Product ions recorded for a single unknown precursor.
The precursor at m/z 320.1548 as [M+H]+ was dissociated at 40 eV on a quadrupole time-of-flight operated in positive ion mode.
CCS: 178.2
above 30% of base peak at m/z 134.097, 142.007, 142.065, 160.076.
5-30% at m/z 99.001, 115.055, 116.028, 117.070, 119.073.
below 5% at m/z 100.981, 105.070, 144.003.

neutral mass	319.1467
precursor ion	C15H22N5OS+
fragments	160.076 C10H10NO+, 142.065 C10H8N+, 142.007 C4H4N3OS+, 134.097 C9H12N+, 117.070 C9H9+, 116.028 C3H6N3S+, 115.055 C9H7+, 99.001 C3H3N2S+
formula	C15H21N5OS
rdbe	8
groups	tertiary amine; urea; benzene ring
smiles	Cc1ccc(C(CNC(=O)Nc2nnc(C)s2)N(C)C)cc1
